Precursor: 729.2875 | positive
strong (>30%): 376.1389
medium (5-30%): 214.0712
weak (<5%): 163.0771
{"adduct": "[2M+Na]+", "formula": "C18H19N5O3", "smiles": "CN(C(=O)c1cnc2c(c1)nnn2C)C(C)(C)c1ccc2c(c1)OCO2", "instrument": "Bruker timsTOF Pro 2", "collision_energy": "stepped 20/40/60 eV", "ccs": "250.5"}
